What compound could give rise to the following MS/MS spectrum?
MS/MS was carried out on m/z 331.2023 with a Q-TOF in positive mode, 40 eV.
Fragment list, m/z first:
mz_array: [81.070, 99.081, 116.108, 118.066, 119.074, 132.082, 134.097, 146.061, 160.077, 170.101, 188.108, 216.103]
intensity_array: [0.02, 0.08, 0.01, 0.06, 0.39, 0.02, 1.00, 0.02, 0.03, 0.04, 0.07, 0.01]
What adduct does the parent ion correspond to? [M+H]+. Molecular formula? C19H26N2O3. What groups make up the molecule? amide, lactam, benzene ring. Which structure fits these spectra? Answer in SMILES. CCc1ccccc1N1CC(C(=O)NC(C)C2CCCO2)CC1=O.
